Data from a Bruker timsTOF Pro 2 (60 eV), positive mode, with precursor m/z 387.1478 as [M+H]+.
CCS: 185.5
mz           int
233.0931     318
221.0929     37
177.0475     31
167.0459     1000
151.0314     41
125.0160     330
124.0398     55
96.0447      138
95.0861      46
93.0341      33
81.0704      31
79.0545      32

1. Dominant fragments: 167.0459 C7H7N2O3+, 151.0314 C9H8Cl+, 125.0160 C7H6Cl+, 124.0398 C6H6NO2+, 96.0447 C5H6NO+, 95.0861 C7H11+, 93.0341 C6H5O+, 79.0545 C6H7+
2. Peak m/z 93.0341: C6H5O+
3. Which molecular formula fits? C21H23ClN2O3
4. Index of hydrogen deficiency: 11
5. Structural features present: amide; imide; benzene ring; pyrrolidine; aryl chloride
6. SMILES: O=C1NC(=O)C2CN(C(=O)C3(Cc4ccc(Cl)cc4)CC4CCC3C4)CC12
